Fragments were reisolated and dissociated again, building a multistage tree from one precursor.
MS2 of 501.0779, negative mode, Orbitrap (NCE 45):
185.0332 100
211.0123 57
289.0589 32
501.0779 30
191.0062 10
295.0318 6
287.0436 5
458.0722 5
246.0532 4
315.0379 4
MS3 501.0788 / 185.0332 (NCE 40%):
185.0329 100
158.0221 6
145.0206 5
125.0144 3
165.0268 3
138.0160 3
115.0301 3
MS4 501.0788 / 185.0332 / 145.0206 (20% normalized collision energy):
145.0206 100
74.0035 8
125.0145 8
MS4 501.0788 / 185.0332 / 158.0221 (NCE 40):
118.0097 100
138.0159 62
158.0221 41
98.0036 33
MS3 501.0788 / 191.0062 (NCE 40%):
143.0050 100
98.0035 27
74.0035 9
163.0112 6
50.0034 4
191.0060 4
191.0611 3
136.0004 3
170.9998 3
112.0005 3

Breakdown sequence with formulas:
C24H11F6N4O2-, minus C16H7F3N2O2 gives C8H4F3N2-, minus F2H2 gives C8H2FN2-
C24H11F6N4O2-, minus C16H7F3N2O2 gives C8H4F3N2-, minus CHN gives C7H3F3N-
C24H11F6N4O2-, minus C15H10F4N2O gives C9HF2N2O-
adduct	[M-H]-
formula	C24H12F6N4O2
name	DJ-V-159
smiles	N#Cc1ccc(NC(=O)c2cccc(C(=O)Nc3ccc(C#N)c(C(F)(F)F)c3)c2)cc1C(F)(F)F
